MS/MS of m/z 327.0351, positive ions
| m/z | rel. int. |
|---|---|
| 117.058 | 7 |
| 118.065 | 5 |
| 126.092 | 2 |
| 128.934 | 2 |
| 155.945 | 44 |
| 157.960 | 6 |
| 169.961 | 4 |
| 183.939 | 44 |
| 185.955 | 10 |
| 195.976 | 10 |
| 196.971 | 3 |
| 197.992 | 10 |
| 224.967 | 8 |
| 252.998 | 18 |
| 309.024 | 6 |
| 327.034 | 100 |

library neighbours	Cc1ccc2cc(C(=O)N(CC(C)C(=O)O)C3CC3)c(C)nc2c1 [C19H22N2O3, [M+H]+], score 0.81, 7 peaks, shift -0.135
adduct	[M+H]+
formula	C13H15BrN2O3
precursor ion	C13H16BrN2O3+
fragments	252.998 C10H10BrN2O+, 224.967 C8H6BrN2O+, 185.955 C6H5BrNO+, 183.939 C6H3BrNO+, 155.945 C5H3BrN+
smiles	CC(CN(C(=O)c1cncc(Br)c1)C1CC1)C(=O)O
instrument	Bruker timsTOF Pro 2
collision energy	20/40/60 eV combined
ccs	166.1
